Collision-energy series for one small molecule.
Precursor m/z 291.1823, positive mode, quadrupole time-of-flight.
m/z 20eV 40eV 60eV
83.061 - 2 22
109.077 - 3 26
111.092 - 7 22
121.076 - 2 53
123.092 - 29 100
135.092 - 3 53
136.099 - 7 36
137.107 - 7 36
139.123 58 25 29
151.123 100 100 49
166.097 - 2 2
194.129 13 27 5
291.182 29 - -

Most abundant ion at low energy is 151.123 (C9H15N2+); at high energy it is 123.092 (C7H11N2+).
- Determine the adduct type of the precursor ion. [M+H]+
- Elemental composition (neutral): C15H22N4O2
- Predicted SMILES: CCc1nn(C)c(CC)c1CNC(=O)NCc1ccco1
